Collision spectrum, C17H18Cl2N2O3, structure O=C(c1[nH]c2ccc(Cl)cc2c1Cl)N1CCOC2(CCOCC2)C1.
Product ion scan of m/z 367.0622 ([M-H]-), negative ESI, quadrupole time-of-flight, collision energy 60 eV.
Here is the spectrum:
147.996 140 C8H3ClN-
182.965 50 C8H3Cl2N-
183.972 999 C8H4Cl2N-
Ion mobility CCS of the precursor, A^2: 182.8
